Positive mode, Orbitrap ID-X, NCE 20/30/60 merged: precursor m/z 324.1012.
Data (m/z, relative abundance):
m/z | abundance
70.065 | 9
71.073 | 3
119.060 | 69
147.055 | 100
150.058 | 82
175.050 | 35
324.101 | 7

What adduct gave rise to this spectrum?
[M+H]+
Molecular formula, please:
C14H17N3O4S
What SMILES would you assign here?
CS(=O)(=O)C1CCN(C(=O)Cn2c(=O)[nH]c3ccccc32)C1
